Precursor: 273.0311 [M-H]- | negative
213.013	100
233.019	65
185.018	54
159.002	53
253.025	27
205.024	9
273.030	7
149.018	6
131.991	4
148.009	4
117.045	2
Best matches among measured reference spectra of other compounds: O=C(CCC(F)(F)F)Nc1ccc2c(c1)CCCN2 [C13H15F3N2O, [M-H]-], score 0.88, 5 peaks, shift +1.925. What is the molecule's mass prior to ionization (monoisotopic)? 274.0388. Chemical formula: C11H9F3N2OS. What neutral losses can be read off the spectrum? FH (hydrogen fluoride) to 253.025. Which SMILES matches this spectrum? O=C(CCC(F)(F)F)Nc1ccc2sncc2c1. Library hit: N-(1,2-benzothiazol-5-yl)-4,4,4-trifluorobutanamide. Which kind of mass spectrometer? Bruker timsTOF Pro 2. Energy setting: 20/40/60 eV combined. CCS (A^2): 177.6.
